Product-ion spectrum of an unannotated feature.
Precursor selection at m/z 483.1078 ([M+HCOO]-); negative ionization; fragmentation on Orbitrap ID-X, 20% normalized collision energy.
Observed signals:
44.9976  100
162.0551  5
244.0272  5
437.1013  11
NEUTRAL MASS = 438.1095
PRECURSOR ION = C23H20ClN4O6-
FRAGMENTS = 437.1013 C22H18ClN4O4-, 244.0272 C12H7ClN3O-
NEUTRAL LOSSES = CH2O2 (formic acid from the adduct) to 437.1013
FORMULA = C22H19ClN4O4
RDBE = 15
GROUPS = amide, methoxy, aniline nitrogen, benzene ring, pyridine, aryl chloride
SMILES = COc1cc(CNc2ccc(Cl)c(-c3nc4ncccc4o3)c2)ccc1OCC(N)=O
NAME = 2-{4-[(4-chloro-3-[1,3]oxazolo[4,5-b]pyridin-2-ylanilino)methyl]-2-methoxyphenoxy}acetamide
